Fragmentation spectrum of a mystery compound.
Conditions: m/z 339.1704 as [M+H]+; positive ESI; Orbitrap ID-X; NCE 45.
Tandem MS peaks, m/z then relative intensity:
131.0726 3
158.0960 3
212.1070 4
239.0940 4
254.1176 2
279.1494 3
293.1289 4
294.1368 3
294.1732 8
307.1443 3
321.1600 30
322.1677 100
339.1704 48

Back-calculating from [M+H]+, 339.1704 - 1.0073 yields a neutral mass of 338.1631 Da.
22 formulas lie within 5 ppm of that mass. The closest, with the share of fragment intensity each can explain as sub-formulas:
C11H24FN6O3P -0.1 ppm, 97%
C20H22N2O3 +0.2 ppm, 97%
C12H24ClFN6O2 -0.6 ppm, 97%
C10H20F2N8O3 +1.4 ppm, 93%
Tie-break: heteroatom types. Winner C20H22N2O3 (+0.2 ppm, RDBE 11); runner-up C11H24FN6O3P needs more element kinds.
Reading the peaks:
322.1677 C20H22N2O2+, loss of HO
321.1600 C20H21N2O2+, loss of water (H2O)
294.1732 C19H22N2O+, loss of CHO2
293.1289 C18H17N2O2+, loss of C2H6O
279.1494 C18H19N2O+, loss of C2H4O2
239.0940 C15H13NO2+, loss of C5H10NO
212.1070 C14H14NO+, loss of C6H9NO2
Likely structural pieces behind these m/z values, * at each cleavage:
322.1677 *[N+]12CC=CC34CCC5C(CC1)c1ccc(OC)cc1N(C(=O)C3)C542
321.1600 *[N+]12CC=CC34CCC5C(CC1)c1ccc(OC)cc1N(C(=O)C3)C542
Correct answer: COc1ccc2c(c1)N1C(=O)CC34C=CC[N+]5([O-])CCC2C(CC3)C145 with formula C20H22N2O3
Compound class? Organoheterocyclic compounds > Quinolizines
